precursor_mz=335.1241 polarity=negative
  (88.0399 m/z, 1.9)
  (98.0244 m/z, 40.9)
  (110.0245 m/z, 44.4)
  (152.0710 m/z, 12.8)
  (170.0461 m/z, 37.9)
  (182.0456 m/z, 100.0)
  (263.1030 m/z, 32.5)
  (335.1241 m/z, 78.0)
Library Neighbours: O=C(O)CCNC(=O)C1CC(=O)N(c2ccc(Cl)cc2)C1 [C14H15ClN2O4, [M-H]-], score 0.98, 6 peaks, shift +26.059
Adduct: [M-H]-
Candidate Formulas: C25H17F (-0.2 ppm), C18H25O2PS (+0.3 ppm), C16H20N2O6 (-2.3 ppm), C11H22Cl2N8 (-9.1 ppm), C22H21ClO (+9.8 ppm); 65 CHNOPSFCl formulas within 10 ppm
Formula: C16H20N2O6
Rdbe: 8
Smiles: COc1cc(OC)cc(N2CC(C(=O)NCCC(=O)O)CC2=O)c1
Name: 3-{[1-(3,5-dimethoxyphenyl)-5-oxopyrrolidin-3-yl]formamido}propanoic acid
Instrument: Bruker timsTOF Pro 2
Collision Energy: 20 eV
Ccs: 188.6
